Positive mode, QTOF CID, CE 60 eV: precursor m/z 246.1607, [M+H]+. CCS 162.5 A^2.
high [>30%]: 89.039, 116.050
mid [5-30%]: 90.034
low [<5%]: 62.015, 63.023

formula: C14H19N3O
precursor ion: C14H20N3O+
fragments: 116.050 C8H6N+; 89.039 C7H5+
rdbe: 7
smiles: CCCCN(CC(N)=O)Cc1ccc(C#N)cc1
